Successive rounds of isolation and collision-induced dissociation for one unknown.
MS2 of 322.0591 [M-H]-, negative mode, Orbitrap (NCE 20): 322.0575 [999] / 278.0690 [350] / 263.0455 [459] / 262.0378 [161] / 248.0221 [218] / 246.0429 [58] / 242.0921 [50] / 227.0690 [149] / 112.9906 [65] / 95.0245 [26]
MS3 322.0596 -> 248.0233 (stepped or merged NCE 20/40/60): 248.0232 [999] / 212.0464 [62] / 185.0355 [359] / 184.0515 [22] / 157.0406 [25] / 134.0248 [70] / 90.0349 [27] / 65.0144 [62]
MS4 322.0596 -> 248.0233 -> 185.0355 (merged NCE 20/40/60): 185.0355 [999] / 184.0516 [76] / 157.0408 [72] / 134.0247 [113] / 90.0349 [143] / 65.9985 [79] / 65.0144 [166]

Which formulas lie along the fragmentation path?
C14H13ClN3O4- -(C3H6O2)-> C11H7ClN3O2-
- MolecularFormula: C14H14ClN3O4
- Compound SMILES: COc1ccc(CNc2nc(Cl)cnc2C(=O)O)c(OC)c1
